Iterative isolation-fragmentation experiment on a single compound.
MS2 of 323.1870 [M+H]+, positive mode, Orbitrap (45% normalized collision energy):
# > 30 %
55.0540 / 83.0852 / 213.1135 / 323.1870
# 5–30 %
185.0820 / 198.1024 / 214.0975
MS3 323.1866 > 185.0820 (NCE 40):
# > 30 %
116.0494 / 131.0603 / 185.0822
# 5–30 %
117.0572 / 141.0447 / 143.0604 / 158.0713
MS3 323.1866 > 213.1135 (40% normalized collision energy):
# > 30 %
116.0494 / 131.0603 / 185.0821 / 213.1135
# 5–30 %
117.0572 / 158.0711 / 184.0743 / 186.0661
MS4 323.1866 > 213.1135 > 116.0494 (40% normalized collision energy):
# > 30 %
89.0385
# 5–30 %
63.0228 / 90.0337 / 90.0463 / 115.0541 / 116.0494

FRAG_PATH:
C19H23N4O+ -(C9H14O)-> C10H9N4+
C19H23N4O+ -(C7H10O)-> C12H13N4+
Anyone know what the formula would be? C19H22N4O
Compound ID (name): 5-cyclohexyl-3-[3-(1-ethyl-1H-pyrazol-5-yl)phenyl]-1,2,4-oxadiazole
Annotated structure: C1CCCC(c2nc(-c3cccc(-c4ccnn4CC)c3)no2)C1
